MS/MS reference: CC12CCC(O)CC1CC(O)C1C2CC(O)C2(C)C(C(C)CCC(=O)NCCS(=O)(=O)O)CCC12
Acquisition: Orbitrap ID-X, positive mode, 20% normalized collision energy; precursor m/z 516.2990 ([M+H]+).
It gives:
126.0214, 0.05 C2H8NO3S+
319.2421, 0.07
337.2524, 0.41 C24H33O+
462.2667, 1.00 C26H40NO4S+
480.2775, 0.14 C26H42NO5S+
